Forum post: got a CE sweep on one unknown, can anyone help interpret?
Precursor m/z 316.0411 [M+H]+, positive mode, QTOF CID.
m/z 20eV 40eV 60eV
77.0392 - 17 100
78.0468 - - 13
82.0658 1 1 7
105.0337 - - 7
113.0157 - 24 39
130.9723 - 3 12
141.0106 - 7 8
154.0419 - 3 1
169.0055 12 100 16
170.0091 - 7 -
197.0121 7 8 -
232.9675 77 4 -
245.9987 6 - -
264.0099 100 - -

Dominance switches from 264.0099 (C9H11ClNO4S+) to 77.0392 (C6H5+) across the collision energy range.
formula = C13H14ClNO4S
smiles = CC#CCN(C)S(=O)(=O)c1cc(Cl)c(C)c(C(=O)O)c1
